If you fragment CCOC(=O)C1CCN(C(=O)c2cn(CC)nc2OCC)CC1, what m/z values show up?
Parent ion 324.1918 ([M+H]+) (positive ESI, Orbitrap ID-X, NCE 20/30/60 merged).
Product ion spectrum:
167.0814 | 100 [C8H11N2O2+]; 139.0500 | 54 [C6H7N2O2+]; 111.0186 | 25; 157.0605 | 20; 324.1916 | 14 [C16H26N3O4+]
